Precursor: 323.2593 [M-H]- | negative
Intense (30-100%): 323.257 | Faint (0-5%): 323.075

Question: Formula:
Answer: C20H36O3
Question: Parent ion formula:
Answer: C20H35O3-
Question: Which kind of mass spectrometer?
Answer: Orbitrap ID-X
Question: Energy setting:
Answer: NCE 20
